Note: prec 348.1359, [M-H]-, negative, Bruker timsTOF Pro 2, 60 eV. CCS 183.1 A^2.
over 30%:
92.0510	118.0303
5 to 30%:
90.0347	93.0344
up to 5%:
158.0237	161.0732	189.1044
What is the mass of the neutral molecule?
349.1426
Suggest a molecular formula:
C20H19N3O3
Annotated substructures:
amide, benzene ring, pyrrolidine
Putative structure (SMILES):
O=C(Nc1ccccc1)C1CCCN1C(=O)Cc1noc2ccccc12
Putative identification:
1-[2-(1,2-benzoxazol-3-yl)acetyl]-N-phenylpyrrolidine-2-carboxamide
